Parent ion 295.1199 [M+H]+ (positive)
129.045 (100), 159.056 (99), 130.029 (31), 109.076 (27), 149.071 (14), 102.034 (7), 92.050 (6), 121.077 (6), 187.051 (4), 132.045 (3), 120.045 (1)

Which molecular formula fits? C16H14N4O2. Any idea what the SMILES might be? O=c1cnc2ccccc2n1CC(=O)Nc1cccc(C)n1. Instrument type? Bruker timsTOF Pro 2. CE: 40 eV.
